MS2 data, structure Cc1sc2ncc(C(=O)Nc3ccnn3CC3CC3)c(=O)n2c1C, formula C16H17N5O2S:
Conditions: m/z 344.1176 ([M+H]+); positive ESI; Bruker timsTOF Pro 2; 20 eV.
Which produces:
strong (>30%): 207.0226 272.0600 290.0705 344.1177
medium (5-30%): 209.0195
